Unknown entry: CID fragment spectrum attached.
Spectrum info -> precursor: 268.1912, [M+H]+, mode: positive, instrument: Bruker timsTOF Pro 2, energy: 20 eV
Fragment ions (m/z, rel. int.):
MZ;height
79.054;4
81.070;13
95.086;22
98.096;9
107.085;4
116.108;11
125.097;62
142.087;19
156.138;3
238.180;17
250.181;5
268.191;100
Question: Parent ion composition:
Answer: C15H26NO3+
Question: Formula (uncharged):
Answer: C15H25NO3
Question: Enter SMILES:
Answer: CC1(C)CN(C(=O)C2(C3CC3)CCOCC2)CC1O
